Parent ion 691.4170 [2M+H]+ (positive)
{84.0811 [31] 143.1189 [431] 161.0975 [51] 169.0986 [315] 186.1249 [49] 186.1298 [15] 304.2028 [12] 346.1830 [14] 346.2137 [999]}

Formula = C19H27N3O3
Fragments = 346.2137 C19H28N3O3+; 186.1249 C8H16N3O2+; 169.0986 C8H13N2O2+; 161.0975 C11H13O+; 143.1189 C7H15N2O+
Smiles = COc1cccc(C2CC(NC(=O)N3CCC(NC(C)=O)CC3)C2)c1
Instrument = Bruker timsTOF Pro 2
Collision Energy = 40 eV
Ccs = 266.2
